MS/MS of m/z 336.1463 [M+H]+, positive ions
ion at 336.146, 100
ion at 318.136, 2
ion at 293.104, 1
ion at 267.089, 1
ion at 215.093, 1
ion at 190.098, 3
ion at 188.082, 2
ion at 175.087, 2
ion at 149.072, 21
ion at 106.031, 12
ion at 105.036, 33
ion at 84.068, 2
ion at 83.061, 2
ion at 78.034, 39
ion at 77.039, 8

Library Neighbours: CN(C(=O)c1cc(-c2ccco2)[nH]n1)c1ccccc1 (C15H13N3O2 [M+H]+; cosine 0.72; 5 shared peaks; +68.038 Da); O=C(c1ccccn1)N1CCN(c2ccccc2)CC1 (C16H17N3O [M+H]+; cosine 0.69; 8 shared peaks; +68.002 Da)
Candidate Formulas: C14H26Cl2F3N (-1.2 ppm), C18H17N5O2 (+2.4 ppm), C13H18ClN9 (+4.9 ppm); 49 CHNOPSFCl formulas within 10 ppm
Formula: C18H17N5O2
Fragments: 149.072 C8H9N2O+, 106.031 C6H4NO+, 78.034 C5H4N+, 77.039 C6H5+
Smiles: O=C(c1ccccn1)N1CCN(c2noc(-c3ccccc3)n2)CC1
Instrument: Bruker timsTOF Pro 2
Collision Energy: stepped 20/40/60 eV
Ccs: 175.2
